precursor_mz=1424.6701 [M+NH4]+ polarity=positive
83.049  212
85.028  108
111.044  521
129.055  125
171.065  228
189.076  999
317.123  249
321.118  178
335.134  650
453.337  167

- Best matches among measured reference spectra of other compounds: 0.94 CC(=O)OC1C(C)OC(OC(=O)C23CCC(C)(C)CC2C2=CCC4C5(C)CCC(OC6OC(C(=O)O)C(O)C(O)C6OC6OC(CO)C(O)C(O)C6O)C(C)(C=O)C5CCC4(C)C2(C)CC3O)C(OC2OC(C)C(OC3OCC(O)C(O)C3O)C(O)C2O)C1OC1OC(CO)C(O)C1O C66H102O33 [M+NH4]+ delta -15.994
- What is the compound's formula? C66H102O32
- Classification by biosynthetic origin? Terpenoids; Triterpenoids; Oleanane triterpenoids
- Canonical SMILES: CC(=O)OC1C(C)OC(OC(=O)C23CCC(C)(C)CC2C2=CCC4C5(C)CCC(OC6OC(C(=O)O)C(O)C(O)C6OC6OC(CO)C(O)C(O)C6O)C(C)(C=O)C5CCC4(C)C2(C)CC3)C(OC2OC(C)C(OC3OCC(O)C(O)C3O)C(O)C2O)C1OC1OC(CO)C(O)C1O
- Genus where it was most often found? Gypsophila
- Instrument: Orbitrap ID-X
- Collision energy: stepped or merged NCE 15/20/60
